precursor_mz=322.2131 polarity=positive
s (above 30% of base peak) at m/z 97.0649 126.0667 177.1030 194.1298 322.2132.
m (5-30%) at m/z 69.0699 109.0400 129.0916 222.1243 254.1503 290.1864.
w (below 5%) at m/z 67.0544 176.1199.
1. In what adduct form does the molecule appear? [M+H]+
2. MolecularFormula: C17H27N3O3
3. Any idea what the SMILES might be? COCC1(NC(=O)c2cc(C)n(C(C)C3CC3)n2)CCOCC1
4. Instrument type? Bruker timsTOF Pro 2
5. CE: 20 eV
6. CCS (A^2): 179.1
